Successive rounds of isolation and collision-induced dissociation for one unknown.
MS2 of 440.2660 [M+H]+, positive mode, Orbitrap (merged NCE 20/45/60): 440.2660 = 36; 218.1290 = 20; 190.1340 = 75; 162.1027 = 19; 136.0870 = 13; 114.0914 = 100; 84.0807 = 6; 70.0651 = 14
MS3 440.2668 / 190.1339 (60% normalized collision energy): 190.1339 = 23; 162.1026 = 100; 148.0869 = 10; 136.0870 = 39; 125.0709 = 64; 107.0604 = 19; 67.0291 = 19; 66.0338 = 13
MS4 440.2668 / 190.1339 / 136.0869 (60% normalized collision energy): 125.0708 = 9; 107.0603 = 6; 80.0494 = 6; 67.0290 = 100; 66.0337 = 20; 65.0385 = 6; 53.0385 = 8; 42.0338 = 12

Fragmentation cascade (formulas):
C24H34N5O3+, minus C13H18N2O3 gives C11H16N3+, minus C4H6 gives C7H10N3+
1. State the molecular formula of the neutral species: C24H33N5O3
2. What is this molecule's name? EiM08-38574
3. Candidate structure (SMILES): Cc1cc(C)nc(N2CCCC(C(=O)Nc3ccccc3OCCN3CCOCC3)C2)n1
